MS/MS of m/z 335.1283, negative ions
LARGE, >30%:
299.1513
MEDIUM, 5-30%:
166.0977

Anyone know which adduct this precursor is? [M+Cl]-
What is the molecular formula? C16H20N4O2
Parent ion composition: C16H20ClN4O2-
Structure, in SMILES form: COc1ccc(C=NNC(=O)c2cc(C(C)(C)C)[nH]n2)cc1
Instrument: Orbitrap ID-X
Energy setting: NCE 20
